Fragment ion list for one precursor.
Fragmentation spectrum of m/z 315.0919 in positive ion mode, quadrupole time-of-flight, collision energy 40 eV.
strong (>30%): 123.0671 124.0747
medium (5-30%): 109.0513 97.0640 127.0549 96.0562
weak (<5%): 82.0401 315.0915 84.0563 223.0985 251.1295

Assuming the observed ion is [M+H]+, M is 315.0919 - 1.0073 = 314.0846 Da.
Accurate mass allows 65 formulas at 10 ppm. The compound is C15H14N4O2S (+2.8 ppm, 11 rings plus double bonds).
Assigned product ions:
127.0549 C10H7+, loss of C5H8N4O2S
123.0671 C5H7N4+, loss of C10H8O2S
109.0513 C4H5N4+, loss of C11H10O2S
96.0562 C4H6N3+, loss of C11H9NO2S
82.0401 C3H4N3+, loss of C12H11NO2S
Bond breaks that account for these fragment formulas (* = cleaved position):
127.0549 *c1ccc2ccccc2c1
123.0671 *N1CCCn2ncnc21
96.0562 *CCn1ncnc1*
82.0401 *Cn1ncnc1*
Here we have 4-(naphthalene-2-sulfonyl)-4H,5H,6H,7H-[1,2,4]triazolo[1,5-a]pyrimidine, C15H14N4O2S, whose SMILES is O=S(=O)(c1ccc2ccccc2c1)N1CCCn2ncnc21.
